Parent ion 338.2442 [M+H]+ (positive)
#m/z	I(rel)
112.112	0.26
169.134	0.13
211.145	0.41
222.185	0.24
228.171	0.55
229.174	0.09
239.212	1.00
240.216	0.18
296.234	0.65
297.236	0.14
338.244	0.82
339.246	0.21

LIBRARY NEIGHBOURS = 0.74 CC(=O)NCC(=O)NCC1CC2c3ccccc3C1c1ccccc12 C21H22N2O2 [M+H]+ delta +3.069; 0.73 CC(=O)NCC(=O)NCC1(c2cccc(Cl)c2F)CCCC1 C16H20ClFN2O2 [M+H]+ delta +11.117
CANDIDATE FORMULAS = C18H31N3O3 (+1.1 ppm), C16H33F2N3S (+1.8 ppm), C11H28FN9O2 (+5.7 ppm), C16H28FN7 (-6.2 ppm), C14H27N9O (+9.1 ppm); 16 CHNOPSFCl formulas within 10 ppm
FORMULA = C18H31N3O3
FRAGMENTS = 296.234 C16H30N3O2+; 239.212 C14H27N2O+; 228.171 C11H22N3O2+; 211.145 C11H19N2O2+; 112.112 C7H14N+
SMILES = CC(=O)NCC(=O)NCC1CCC(NC(=O)CC2CCCC2)CC1
NAME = 2-acetamido-N-{[(1r,4r)-4-(2-cyclopentylacetamido)cyclohexyl]methyl}acetamide
INSTRUMENT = Bruker timsTOF Pro 2
COLLISION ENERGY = 20 eV
CCS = 184.3
